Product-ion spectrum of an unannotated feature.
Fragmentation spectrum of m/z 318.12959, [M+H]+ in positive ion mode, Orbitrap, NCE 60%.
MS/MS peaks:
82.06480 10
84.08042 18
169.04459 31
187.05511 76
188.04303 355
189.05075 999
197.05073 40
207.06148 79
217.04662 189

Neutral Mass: 317.1227
Fragments: 217.04662 C13H7F2O+, 189.05075 C12H7F2+, 188.04303 C12H6F2+
Formula: C18H17F2NO2
Rdbe: 10
Groups: amide; alcohol; benzene ring; piperidine; aryl fluoride
Smiles: O=C(c1cccc(-c2c(F)cccc2F)c1)N1CCCC(O)C1
